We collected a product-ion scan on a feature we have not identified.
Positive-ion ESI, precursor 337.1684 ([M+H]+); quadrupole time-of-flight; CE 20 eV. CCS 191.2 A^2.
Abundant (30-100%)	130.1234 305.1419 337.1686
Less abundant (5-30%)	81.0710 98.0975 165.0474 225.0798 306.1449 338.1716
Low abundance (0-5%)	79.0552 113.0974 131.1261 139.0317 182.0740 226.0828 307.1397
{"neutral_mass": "336.1605", "precursor_ion": "C18H26ClN2O2+", "fragments": "305.1419 C17H22ClN2O+; 225.0798 C11H14ClN2O+; 130.1234 C7H16NO+", "neutral_losses": "CH4O (methanol) to 305.1419", "formula": "C18H25ClN2O2", "rdbe": "7", "groups": "methoxy, urea, benzene ring, aryl chloride", "smiles": "COC1CCC(NC(=O)NC2CC(c3ccc(Cl)cc3)C2)CC1"}
